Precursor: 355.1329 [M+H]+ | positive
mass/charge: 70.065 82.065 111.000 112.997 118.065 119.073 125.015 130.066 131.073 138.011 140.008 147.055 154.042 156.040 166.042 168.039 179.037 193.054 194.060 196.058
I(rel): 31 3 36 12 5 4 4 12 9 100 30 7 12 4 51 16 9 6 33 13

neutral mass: 354.1247
candidate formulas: C16H22N2O5S (+1.9 ppm), C19H19ClN4O (+2.5 ppm), C9H22F4N6S2 (-7.7 ppm); 89 CHNOPSFCl formulas within 10 ppm
formula: C19H19ClN4O
fragments: 166.042 C9H9ClN+; 138.011 C7H5ClN+; 111.000 C6H4Cl+
smiles: O=c1[nH]c(CN2CCN(c3cccc(Cl)c3)CC2)nc2ccccc12
instrument: Bruker timsTOF Pro 2
collision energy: 60 eV
ccs: 189.2
